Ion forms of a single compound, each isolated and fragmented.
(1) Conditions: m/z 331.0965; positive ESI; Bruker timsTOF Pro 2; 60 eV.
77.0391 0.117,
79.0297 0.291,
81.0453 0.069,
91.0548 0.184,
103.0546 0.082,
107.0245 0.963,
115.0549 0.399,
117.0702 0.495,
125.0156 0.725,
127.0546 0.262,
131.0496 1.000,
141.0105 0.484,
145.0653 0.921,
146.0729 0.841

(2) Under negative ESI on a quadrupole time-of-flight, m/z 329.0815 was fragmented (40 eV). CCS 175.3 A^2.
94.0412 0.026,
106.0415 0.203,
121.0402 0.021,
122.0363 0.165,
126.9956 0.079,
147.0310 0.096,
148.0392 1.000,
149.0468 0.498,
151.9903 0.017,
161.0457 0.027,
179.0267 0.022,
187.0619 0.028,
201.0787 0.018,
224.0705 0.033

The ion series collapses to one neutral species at 330.0892 from 331.0965 as [M+H]+; 330.0888 from 329.0815 as [M-H]-.
{"formula": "C16H15ClN4O2", "fragments": "from the [M-H]- precursor, 149.0468 C6H5N4O-, 147.0310 C6H3N4O-, 126.9956 C6H4ClO-, 122.0363 C5H4N3O-, 106.0415 C5H4N3-", "smiles": "Cc1noc2ncnc(NC3CCCOc4c(Cl)cccc43)c12"}
